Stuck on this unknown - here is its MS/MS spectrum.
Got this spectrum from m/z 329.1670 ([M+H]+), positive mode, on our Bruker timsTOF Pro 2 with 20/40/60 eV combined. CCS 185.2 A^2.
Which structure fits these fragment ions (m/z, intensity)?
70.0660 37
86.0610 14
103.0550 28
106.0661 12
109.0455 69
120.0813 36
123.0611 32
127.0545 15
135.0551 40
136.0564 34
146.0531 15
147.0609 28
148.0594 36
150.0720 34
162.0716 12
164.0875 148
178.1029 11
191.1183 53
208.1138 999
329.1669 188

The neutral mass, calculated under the [M+H]+ assumption, is 329.1670 - 1.0073 = 328.1597 Da.
Taking C19H21FN2O2 from the 43 candidates at 10 ppm (+3.1 ppm error, RDBE 10).
Interpreting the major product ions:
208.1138 C12H15FNO+, loss of C7H7NO
191.1183 C11H15N2O+, loss of C8H7FO
164.0875 C10H11FN+, loss of C9H11NO2
135.0551 C7H7N2O+, loss of C12H15FO
109.0455 C7H6F+, loss of C12H16N2O2; fluorobenzyl
Record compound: 2-[2-(3-fluorophenyl)morpholin-4-yl]-N-phenylpropanamide [C19H21FN2O2] CC(C(=O)Nc1ccccc1)N1CCOC(c2cccc(F)c2)C1
